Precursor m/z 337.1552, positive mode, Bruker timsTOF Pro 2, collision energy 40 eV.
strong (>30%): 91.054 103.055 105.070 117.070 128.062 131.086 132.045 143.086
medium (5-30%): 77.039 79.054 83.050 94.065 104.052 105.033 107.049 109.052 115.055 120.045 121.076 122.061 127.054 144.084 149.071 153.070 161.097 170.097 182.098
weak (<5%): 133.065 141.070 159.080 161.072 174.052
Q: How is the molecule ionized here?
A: [M+H]+
Q: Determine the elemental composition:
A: C20H20N2O3
Q: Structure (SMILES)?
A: c1ccc(OCc2noc(C3(c4ccccc4)CCOCC3)n2)cc1
